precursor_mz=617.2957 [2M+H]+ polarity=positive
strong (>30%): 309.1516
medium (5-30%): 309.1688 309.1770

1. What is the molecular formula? C15H18F2N4O
2. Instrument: Bruker timsTOF Pro 2
3. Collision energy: 20 eV
4. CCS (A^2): 236.8
